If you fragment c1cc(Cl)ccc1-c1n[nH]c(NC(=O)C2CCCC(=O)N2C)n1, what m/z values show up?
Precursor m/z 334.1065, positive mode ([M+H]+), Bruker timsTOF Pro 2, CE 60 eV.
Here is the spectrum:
major (30-100%):
84.0812 / 112.0761
moderate (5-30%):
82.0657
minor (0-5%):
71.0498
